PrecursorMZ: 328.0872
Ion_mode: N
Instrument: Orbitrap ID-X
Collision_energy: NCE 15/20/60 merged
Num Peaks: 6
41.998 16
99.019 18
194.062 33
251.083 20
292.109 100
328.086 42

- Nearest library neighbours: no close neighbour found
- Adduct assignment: [M+Cl]-
- Elemental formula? C14H16FN3O3
- Assign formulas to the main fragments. 292.109 C14H15FN3O3-; 194.062 C10H9FNO2-; 41.998 CNO-
- Structure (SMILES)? Cc1nocc1NC(=O)NCC(C)(O)c1ccc(F)cc1
